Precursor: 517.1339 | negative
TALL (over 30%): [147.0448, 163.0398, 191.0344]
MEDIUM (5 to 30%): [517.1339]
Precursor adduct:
[M-H]-
Assigned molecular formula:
C25H26O12
Telltale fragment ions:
163.0398 = coumarate
Compound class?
Phenylpropanoids and polyketides / Cinnamic acids and derivatives
Compound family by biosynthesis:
Terpenoids > Monoterpenoids > Iridoids monoterpenoids
Name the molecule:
10-O-Coumaroyl-10-O-deacetylasperuloside
Inferred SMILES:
C1(OC2OC=C3C(=O)OC4C=C(COC(=O)C=Cc5ccc(O)cc5)C2C34)OC(CO)C(O)C(O)C1O
Instrument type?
Orbitrap ID-X
Collision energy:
20% (normalized)
